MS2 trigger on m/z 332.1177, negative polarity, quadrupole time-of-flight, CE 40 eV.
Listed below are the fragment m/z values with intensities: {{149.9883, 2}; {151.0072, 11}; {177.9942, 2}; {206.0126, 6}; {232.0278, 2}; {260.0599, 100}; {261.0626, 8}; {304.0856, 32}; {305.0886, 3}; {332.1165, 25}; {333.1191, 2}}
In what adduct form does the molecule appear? [M-H]-
If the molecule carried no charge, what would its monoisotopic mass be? 333.1244
Molecular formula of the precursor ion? C17H19ClN3O2-
Annotated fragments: 304.0856 C15H15ClN3O2-; 260.0599 C13H11ClN3O-; 206.0126 C9H5ClN3O-; 151.0072 C7H4ClN2-
m/z 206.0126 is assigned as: C9H5ClN3O-
Identify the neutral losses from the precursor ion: C2H4 (ethylene) to 304.0856
Which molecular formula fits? C17H20ClN3O2
Anyone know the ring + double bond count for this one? 9
Which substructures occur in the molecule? amide; benzene ring; piperidine; pyrazole; aryl chloride
What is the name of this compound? 5-chloro-3-(4-cyclobutoxypiperidine-1-carbonyl)-1H-indazole
Top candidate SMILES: c1cc2[nH]nc(C(=O)N3CCC(OC4CCC4)CC3)c2cc1Cl
